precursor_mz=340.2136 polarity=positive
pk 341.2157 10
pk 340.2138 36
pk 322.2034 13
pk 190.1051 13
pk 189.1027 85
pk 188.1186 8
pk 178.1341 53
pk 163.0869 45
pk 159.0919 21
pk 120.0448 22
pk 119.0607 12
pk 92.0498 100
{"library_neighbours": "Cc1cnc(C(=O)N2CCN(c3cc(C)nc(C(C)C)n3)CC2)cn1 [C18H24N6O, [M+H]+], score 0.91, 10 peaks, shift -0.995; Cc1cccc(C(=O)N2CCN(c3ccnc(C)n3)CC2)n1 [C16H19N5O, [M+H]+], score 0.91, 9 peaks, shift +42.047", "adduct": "[M+H]+", "candidate_formulas": "C19H25N5O (+1.2 ppm), C17H35Cl2NO (-9.6 ppm), C11H26FN7O4 (+9.7 ppm); 23 CHNOPSFCl formulas within 10 ppm", "formula": "C19H25N5O", "smiles": "Cc1cccc(C(=O)N2CCN(c3cc(C)nc(C(C)C)n3)CC2)n1", "instrument": "Bruker timsTOF Pro 2", "collision_energy": "40 eV", "ccs": "191.0"}
